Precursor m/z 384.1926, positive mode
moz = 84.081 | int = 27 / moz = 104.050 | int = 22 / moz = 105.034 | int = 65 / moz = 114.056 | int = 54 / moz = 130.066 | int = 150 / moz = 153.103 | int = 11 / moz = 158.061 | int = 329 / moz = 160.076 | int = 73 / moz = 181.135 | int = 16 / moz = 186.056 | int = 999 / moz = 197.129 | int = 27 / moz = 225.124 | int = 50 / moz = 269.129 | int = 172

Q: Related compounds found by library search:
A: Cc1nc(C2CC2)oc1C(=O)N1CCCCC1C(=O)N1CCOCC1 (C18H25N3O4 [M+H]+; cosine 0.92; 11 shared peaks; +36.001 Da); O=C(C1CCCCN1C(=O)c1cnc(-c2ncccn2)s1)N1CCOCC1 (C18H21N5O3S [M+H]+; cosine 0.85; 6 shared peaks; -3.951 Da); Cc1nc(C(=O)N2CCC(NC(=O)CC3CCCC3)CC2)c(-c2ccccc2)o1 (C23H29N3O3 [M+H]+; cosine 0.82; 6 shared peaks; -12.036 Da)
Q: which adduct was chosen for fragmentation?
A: [M+H]+
Q: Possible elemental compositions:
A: C16H28F3N3O2S (-0.3 ppm), C21H25N3O4 (+2.1 ppm), C16H23F2N7O2 (-7.3 ppm); 68 CHNOPSFCl formulas within 10 ppm
Q: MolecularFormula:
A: C21H25N3O4
Q: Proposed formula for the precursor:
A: C21H26N3O4+
Q: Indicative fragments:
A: 84.081 = tetrahydropyridinium (piperidine type)
Q: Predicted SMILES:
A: Cc1nc(-c2ccccc2)oc1C(=O)N1CCCCC1C(=O)N1CCOCC1
Q: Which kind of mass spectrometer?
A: Bruker timsTOF Pro 2
Q: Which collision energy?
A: 40 eV
Q: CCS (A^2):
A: 199.5
